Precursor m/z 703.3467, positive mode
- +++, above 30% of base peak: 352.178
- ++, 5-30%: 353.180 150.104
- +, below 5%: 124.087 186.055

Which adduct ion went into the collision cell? [2M+H]+
Which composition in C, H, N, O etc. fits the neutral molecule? C19H21N5O2
Which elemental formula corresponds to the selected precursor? C38H43N10O4+
Main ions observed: 352.178 C19H22N5O2+, 150.104 C8H12N3+, 124.087 C6H10N3+
Compound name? 4-methyl-2-phenyl-N-(1-{5H,6H,7H,8H-[1,2,4]triazolo[4,3-a]pyridin-3-yl}ethyl)-1,3-oxazole-5-carboxamide
Output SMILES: Cc1nc(-c2ccccc2)oc1C(=O)NC(C)c1nnc2n1CCCC2
Instrument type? Bruker timsTOF Pro 2
Collision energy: stepped 20/40/60 eV
CCS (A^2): 258.6
